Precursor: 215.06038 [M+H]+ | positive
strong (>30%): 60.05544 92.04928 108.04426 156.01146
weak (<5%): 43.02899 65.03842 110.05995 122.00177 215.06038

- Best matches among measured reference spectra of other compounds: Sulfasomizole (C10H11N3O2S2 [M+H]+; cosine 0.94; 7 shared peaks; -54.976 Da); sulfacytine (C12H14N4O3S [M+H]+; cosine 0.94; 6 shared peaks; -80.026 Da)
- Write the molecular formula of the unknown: C7H10N4O2S
- Can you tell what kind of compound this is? Benzenesulfonamides
- Substructure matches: aniline nitrogen, sulfonamide, guanidine, benzene ring
- Chemical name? sulfaguanidine
- SMILES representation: S(=O)(=O)(N=C(N)N)c1ccc(N)cc1
- Which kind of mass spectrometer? Orbitrap ID-X
- Collision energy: NCE 30%
